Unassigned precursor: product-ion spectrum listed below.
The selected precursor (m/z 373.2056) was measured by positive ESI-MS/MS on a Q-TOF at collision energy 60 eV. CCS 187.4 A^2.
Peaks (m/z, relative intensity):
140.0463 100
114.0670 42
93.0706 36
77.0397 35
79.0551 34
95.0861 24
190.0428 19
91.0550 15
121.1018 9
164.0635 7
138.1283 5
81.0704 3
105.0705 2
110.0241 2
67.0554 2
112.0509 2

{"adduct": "[M+H]+", "precursor_ion": "C17H27F2N4O3+", "fragments": "190.0428 C6H6F2N3O2+; 164.0635 C5H8F2N3O+; 138.1283 C9H16N+; 114.0670 C4H8N3O+; 95.0861 C7H11+", "formula": "C17H26F2N4O3", "rdbe": "6", "smiles": "CCOC1CC(NC(=O)Nc2cc(OC(F)F)n(C)n2)C12CCCCC2", "name": "1-[5-(difluoromethoxy)-1-methyl-1H-pyrazol-3-yl]-3-{3-ethoxyspiro[3.5]nonan-1-yl}urea"}
